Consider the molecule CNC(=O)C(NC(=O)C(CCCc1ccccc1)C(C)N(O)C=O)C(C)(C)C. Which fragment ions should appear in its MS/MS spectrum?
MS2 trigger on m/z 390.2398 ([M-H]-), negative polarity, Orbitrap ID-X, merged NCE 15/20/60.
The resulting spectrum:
41.998 105
44.998 999
57.993 95
60.009 264
112.027 389
143.119 132
169.098 140
202.124 21
303.207 198
329.222 582
344.233 141
362.243 50
390.238 573
